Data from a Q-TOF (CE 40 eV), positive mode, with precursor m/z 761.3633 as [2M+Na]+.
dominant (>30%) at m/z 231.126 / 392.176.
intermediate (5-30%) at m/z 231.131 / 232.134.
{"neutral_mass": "369.1853", "formula": "C21H24FN3O2"}
